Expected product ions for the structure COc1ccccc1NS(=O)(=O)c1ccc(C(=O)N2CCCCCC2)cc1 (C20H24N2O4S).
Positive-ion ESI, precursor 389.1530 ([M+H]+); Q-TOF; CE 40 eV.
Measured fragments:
mz,intensity
226.0870,7
203.1312,67
123.0684,100
108.0448,42
104.0260,5
80.0497,5
